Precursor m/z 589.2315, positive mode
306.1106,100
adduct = [2M+Na]+
neutral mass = 283.1208
formula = C17H17NO3
fragments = 306.1106 C17H17NNaO3+
instrument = Bruker timsTOF Pro 2
collision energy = 20 eV
ccs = 231.8
